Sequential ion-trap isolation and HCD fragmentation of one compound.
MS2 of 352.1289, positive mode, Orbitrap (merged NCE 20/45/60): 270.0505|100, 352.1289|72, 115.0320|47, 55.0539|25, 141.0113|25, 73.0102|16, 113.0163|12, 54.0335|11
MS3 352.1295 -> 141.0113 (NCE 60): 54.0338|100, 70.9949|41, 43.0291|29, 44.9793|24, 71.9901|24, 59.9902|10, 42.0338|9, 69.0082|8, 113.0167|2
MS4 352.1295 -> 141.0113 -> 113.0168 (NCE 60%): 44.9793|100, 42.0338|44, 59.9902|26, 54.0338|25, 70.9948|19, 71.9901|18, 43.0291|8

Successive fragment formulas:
C17H20F2N3OS+ -(C12H15F2N)-> C5H5N2OS+ -(CO)-> C4H5N2S+
What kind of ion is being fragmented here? [M+H]+. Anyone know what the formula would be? C17H19F2N3OS. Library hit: 2-(cyclohexylamino)-N-(2,4-difluorophenyl)-4-methyl-1,3-thiazole-5-carboxamide. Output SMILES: c1(F)ccc(NC(=O)c2sc(NC3CCCCC3)nc2C)c(F)c1.
